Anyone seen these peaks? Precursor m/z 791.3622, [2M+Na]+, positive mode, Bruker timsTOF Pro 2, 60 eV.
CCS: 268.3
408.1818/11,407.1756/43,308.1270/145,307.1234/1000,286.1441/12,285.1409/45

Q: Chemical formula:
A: C19H26F2N2O4
Q: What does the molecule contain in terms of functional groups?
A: amide; carbamate; benzene ring; morpholine; aryl fluoride
Q: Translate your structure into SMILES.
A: CC(C)(C)OC(=O)NC(C)(C)C(=O)N1CCOC(c2ccc(F)c(F)c2)C1
